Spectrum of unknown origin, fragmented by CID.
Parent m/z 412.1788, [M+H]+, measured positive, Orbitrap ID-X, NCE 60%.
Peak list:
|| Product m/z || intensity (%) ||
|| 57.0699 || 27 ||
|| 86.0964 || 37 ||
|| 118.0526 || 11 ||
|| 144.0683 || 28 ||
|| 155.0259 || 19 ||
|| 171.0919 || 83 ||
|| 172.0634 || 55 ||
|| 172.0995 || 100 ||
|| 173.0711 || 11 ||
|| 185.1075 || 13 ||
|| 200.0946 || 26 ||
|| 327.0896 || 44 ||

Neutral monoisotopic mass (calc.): 411.1714. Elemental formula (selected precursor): C23H27ClN3O2+. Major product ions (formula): 327.0896 C18H16ClN2O2+; 185.1075 C12H13N2+; 172.0995 C11H12N2+; 171.0919 C11H11N2+; 155.0259 C8H8ClO+; 144.0683 C9H8N2+; 86.0964 C5H12N+; 57.0699 C4H9+. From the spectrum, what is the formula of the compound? C23H26ClN3O2. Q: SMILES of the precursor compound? CC(C)(C)N1CC(c2nc3ccccc3n2CCOc2ccccc2Cl)CC1=O.
